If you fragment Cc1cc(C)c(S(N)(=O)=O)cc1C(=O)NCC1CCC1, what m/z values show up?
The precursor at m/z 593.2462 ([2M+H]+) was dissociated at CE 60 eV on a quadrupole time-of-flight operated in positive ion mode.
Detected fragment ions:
30-100%:
131.050 [C9H7O+] 148.076 [C9H10NO+] 212.038 [C9H10NO3S+] 216.139 [C14H18NO+]
5-30%:
103.055 [C8H7+] 120.081 [C8H10N+] 145.102 188.107 [C12H14NO+] 195.012 [C9H7O3S+] 232.134
0-5%:
164.071
Ion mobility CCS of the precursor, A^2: 232.4
